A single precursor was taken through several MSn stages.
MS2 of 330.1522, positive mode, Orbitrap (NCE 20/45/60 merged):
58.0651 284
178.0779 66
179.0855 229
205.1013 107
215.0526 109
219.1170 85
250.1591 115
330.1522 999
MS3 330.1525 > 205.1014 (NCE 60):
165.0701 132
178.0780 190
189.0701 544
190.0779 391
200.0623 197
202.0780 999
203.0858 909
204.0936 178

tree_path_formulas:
C19H24NO2S+ -(C3H11NO2S)-> C16H13+
Which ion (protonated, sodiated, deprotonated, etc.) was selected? [M+H]+
Formula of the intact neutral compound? C19H23NO2S
Structural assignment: CN(C)CCCC1c2ccccc2-c2ccccc2CS1(=O)=O
